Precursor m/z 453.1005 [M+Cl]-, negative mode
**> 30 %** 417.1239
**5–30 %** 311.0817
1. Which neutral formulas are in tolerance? C19H22N4O5S (0.0 ppm), C19H19F5N2O3 (-1.2 ppm), C14H23ClN8O3S (+2.1 ppm), C20H29ClFO2PS (+3.0 ppm), C20H23FN4OS2 (+3.3 ppm); 99 CHNOPSFCl formulas within 5 ppm
2. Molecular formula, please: C19H22N4O5S
3. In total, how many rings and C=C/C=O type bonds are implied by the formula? 11
4. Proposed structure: COc1ccccc1CNS(=O)(=O)c1cc(-c2[nH]ncc2C(=O)N(C)C)oc1C
5. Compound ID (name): 5-(4-{[(2-METHOXYPHENYL)METHYL]SULFAMOYL}-5-METHYLFURAN-2-YL)-N,N-DIMETHYL-1H-PYRAZOLE-4-CARBOXAMIDE
6. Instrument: Orbitrap ID-X
7. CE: NCE 20
